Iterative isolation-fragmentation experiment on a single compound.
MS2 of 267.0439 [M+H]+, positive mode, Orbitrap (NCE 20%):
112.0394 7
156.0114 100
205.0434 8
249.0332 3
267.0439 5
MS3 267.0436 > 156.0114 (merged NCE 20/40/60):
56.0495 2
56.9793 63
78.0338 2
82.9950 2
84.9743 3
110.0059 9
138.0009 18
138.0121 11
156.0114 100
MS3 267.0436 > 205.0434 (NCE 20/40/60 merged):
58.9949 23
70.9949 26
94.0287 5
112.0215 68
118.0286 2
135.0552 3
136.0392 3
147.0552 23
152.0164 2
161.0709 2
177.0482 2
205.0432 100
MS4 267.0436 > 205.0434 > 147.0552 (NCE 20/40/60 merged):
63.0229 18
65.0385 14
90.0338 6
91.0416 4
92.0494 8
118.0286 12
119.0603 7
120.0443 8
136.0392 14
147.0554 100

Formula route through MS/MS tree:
C11H11N2O4S+ -(C5H5NO2)-> C6H6NO2S+
C11H11N2O4S+ -(CH2O3)-> C10H9N2OS+ -(C2H2S)-> C8H7N2O+
1. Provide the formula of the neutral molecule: C11H10N2O4S
2. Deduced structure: s1cc(C(=O)O)nc1CCNC(=O)c1ccco1
